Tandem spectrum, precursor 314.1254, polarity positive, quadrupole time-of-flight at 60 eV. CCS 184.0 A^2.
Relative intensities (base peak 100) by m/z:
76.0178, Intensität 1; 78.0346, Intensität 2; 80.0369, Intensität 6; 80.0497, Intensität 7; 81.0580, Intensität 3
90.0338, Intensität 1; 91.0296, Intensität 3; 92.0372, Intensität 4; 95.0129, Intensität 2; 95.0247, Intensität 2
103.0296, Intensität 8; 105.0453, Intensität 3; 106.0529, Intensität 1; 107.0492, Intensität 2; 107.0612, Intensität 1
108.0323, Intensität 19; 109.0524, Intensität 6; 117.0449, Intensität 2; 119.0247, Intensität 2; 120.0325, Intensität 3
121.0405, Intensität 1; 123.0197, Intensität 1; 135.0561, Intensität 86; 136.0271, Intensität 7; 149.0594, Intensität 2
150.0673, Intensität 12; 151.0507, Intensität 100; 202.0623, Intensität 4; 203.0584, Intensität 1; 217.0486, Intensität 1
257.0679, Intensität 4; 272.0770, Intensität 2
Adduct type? [M+H]+
Q: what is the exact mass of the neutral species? 313.1175
Write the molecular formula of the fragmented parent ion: C15H16N5O3+
Main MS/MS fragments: 150.0673 C7H8N3O+, 135.0561 C7H7N2O+, 103.0296 C6H3N2+, 80.0497 C5H6N+, 80.0369 C4H4N2+
Assignment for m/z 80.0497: C5H6N+
The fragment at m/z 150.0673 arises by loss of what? C8H8N2O2
What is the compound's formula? C15H15N5O3
Calc. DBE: 11
Can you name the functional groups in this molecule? pyridine
Inferred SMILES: C(C)Cn1nc(-c2nc(-c3ccc(=O)n(C)c3)no2)ccc1=O
Which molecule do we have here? 6-[3-(1-methyl-6-oxo-1,6-dihydropyridin-3-yl)-1,2,4-oxadiazol-5-yl]-2-propyl-2,3-dihydropyridazin-3-one
